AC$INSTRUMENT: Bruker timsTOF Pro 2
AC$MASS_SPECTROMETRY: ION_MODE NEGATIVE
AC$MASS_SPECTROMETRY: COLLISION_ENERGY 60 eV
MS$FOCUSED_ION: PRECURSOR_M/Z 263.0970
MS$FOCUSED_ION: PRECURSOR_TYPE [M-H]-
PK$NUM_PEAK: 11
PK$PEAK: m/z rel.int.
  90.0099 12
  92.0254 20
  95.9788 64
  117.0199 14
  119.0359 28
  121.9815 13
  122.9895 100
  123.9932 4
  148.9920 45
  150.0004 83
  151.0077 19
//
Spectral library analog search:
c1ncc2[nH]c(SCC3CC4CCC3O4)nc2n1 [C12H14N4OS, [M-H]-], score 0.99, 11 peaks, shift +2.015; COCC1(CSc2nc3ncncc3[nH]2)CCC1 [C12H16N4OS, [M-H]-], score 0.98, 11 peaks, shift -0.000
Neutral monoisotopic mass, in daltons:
264.1045
Best-fit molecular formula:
C12H16N4OS
Major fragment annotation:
151.0077 C5H3N4S-, 148.9920 C5HN4S-, 119.0359 C5H3N4-, 117.0199 C5HN4-
Elucidated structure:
n1cncc2[nH]c(SCC3CC(OCC)C3)nc12
State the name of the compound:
8-{[(3-ethoxycyclobutyl)methyl]sulfanyl}-7H-purine
